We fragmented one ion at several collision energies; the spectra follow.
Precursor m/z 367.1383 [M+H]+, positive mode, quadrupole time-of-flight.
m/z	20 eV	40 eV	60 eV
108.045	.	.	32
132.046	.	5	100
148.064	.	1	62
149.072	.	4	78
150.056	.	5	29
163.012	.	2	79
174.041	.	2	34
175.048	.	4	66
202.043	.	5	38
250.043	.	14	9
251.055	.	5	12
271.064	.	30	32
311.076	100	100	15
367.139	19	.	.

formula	C17H17F3N4O2
smiles	Cc1nc2cc(NC(=O)c3cnn(C(C)(C)C)c3C(F)(F)F)ccc2o1
